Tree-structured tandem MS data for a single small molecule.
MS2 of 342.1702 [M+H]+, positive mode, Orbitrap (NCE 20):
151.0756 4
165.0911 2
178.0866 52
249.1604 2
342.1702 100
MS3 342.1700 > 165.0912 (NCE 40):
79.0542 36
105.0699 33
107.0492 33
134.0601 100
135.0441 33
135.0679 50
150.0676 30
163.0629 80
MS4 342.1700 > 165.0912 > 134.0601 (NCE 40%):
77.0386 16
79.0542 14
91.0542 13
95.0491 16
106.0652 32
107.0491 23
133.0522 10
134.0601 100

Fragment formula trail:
C20H24NO4+ -(C10H11NO2)-> C10H13O2+
{"formula": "C20H23NO4", "smiles": "C1CN2Cc3c(ccc(OC)c3OC)CC2c2cc(OC)c(O)cc21", "name": "(+)-Corypalmine"}
